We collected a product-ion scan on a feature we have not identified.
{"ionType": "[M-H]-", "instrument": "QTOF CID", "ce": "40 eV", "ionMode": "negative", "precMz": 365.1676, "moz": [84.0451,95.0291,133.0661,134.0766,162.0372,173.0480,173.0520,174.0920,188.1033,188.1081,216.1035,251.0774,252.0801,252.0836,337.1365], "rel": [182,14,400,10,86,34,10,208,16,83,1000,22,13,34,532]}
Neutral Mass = 366.1744
Fragments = 337.1365 C20H18FN2O2-; 174.0920 C11H12NO-; 84.0451 C4H6NO-
Neutral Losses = C2H4 (ethylene) to 337.1365
Formula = C22H23FN2O2
Groups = amide; lactam; benzene ring; aryl fluoride
Smiles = O=C(NC1(c2ccc(F)cc2)CCC1)c1cccc(CN2CCCC2=O)c1
